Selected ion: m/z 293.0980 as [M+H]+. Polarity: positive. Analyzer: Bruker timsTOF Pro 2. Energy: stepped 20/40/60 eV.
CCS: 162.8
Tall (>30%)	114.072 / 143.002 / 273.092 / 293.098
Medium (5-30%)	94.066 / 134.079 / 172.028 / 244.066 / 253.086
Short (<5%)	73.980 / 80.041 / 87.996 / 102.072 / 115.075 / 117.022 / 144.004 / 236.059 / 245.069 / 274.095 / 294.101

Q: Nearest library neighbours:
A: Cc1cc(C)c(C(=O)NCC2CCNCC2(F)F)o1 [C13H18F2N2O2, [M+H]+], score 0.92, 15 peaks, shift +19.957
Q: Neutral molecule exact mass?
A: 292.0902
Q: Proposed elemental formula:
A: C11H15ClF2N4O
Q: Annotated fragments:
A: 273.092 C11H15ClFN4O+, 253.086 C11H14ClN4O+, 244.066 C10H12ClFN3O+, 172.028 C6H7ClN3O+, 143.002 C5H4ClN2O+, 134.079 C6H10F2N+, 114.072 C6H9FN+, 102.072 C5H9FN+
Q: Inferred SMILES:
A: Cn1ncc(Cl)c1C(=O)NCC1CCNCC1(F)F
